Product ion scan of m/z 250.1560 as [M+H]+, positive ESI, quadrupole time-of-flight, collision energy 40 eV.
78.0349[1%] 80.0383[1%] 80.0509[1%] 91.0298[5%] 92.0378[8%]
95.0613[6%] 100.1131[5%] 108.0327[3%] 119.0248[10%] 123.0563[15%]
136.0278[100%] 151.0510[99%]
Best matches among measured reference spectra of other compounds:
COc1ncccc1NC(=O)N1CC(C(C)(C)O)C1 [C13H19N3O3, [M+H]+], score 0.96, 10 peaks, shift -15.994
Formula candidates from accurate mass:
C11H24NO3P (-2.6 ppm), C12H24ClNO2 (-3.3 ppm), C13H19N3O2 (+4.0 ppm), C8H20ClN7 (+7.4 ppm), C10H23N3O2S (-9.5 ppm); 6 CHNOPSFCl formulas within 10 ppm
What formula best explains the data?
C13H19N3O2
Can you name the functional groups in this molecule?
methoxy; urea; pyridine; piperidine
Best-matching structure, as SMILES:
COc1ncccc1NC(=O)N1CCC(C)CC1
